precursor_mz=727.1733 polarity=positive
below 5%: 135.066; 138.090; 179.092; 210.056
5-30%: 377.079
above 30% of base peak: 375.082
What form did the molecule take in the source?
[2M+Na]+
Best-fit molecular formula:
C16H20N2O3S2
Elemental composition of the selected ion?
C32H40N4NaO6S4+
Resolved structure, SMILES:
CC1CN(C(=O)CSCc2cc(-c3cccs3)on2)CC(C)O1
What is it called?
1-(2,6-dimethylmorpholin-4-yl)-2-({[5-(thiophen-2-yl)-1,2-oxazol-3-yl]methyl}sulfanyl)ethan-1-one
Which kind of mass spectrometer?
Bruker timsTOF Pro 2
Collision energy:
60 eV
Collision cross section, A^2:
268.5
